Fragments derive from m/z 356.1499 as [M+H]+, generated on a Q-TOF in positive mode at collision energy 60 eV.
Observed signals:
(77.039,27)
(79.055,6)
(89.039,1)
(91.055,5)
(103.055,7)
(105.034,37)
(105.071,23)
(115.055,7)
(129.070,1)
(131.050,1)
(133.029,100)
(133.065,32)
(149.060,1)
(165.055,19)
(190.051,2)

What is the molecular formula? C20H21NO5
Resolved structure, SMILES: COc1ccc(CNC(=O)CC2OCCc3ccccc32)cc1C(=O)O
